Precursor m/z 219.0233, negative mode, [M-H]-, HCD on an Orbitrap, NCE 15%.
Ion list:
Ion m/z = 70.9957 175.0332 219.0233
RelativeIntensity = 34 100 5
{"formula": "C10H8N2O2S", "smiles": "Cc1nc(-c2ccccn2)sc1C(=O)O"}
